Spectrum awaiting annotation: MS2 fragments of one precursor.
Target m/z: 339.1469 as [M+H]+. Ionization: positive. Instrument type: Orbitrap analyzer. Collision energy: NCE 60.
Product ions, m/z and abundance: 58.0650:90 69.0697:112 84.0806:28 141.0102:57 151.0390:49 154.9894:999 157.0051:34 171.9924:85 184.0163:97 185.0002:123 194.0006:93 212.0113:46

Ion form [M+H]+; neutral M computed as 339.1469 - 1.0073 = 338.1396.
Candidate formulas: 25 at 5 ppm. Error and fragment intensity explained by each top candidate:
C16H23N2O4P +0.2 ppm, 92%
C17H23ClN2O3 -0.3 ppm, 100%
C10H22F4N4O2S -1.0 ppm, 90%
C9H23N8O2PS -1.8 ppm, 97%
C11H18N10OS +3.1 ppm, 83%
Looks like C17H23ClN2O3 is the answer: fragments fit, -0.3 ppm, RDBE 7.
What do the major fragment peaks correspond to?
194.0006 C9H5ClNO2+, loss of C8H19NO
184.0163 C8H7ClNO2+, loss of C9H17NO
154.9894 C7H4ClO2+, loss of C10H20N2O
69.0697 C5H9+, loss of C12H15ClN2O3
58.0650 C3H8N+, loss of C14H16ClNO3
Answer: C17H23ClN2O3, CC(C)N(C(=O)COc1ccc(Cl)cc1C(N)=O)C1CCCC1
